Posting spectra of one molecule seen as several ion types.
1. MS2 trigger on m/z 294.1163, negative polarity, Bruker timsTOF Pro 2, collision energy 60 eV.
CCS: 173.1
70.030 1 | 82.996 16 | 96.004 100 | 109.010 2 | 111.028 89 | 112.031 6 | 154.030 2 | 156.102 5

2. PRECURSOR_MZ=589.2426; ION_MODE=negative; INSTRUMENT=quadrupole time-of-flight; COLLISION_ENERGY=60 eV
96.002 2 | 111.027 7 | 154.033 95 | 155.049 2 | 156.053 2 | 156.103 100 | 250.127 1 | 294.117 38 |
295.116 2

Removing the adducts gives 295.1236 from 294.1163 as [M-H]-; 295.1249 from 589.2426 as [2M-H]-.
Question: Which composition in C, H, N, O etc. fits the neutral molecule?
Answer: C15H21NO3S
Question: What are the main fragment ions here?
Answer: from the [M-H]- precursor, 156.102 C8H14NO2-; 111.028 C6H7S-; 96.004 C5H4S-; 82.996 C4H3S-
Question: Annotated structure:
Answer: O=C(O)CC1(NC(=O)CCc2ccsc2)CCCCC1
